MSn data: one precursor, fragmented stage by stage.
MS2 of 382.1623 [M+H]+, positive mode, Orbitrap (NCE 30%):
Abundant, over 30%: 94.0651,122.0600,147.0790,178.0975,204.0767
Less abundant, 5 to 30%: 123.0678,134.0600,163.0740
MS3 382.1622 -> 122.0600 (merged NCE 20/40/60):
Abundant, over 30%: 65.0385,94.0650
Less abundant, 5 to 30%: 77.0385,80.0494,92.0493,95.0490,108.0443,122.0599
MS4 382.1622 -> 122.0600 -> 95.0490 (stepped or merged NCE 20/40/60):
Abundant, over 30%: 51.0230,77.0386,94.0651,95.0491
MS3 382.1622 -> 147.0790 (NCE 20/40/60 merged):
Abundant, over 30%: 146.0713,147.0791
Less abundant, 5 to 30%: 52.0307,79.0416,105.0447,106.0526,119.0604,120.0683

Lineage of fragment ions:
C18H20N7O3+ -(C11H12N6O2)-> C7H8NO+ -(CHN)-> C6H7O+
C18H20N7O3+ -(C10H11N4O3)-> C8H9N3+
FORMULA: C18H19N7O3
SMILES: c1ccc(C(N)=O)cc1CNC(=O)Nc1ccc(OC)c(-n2nnnc2C)c1
